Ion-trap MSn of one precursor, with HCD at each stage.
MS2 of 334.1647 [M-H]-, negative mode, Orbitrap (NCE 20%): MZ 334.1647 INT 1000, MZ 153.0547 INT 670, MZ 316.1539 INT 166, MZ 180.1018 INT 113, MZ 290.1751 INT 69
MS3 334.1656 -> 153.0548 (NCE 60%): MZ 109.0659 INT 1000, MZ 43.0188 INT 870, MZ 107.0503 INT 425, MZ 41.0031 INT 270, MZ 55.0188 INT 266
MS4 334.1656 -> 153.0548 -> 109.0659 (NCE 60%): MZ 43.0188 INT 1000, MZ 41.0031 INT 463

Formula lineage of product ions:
C18H24NO5- -(C10H15NO2)-> C8H9O3- -(CO2)-> C7H9O-
Write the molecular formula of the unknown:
C18H25NO5
2D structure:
CCOCCOc1cccc(NC(=O)C2CCCCC2C(=O)O)c1
Title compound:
2-{[3-(2-ethoxyethoxy)anilino]carbonyl}cyclohexanecarboxylic acid
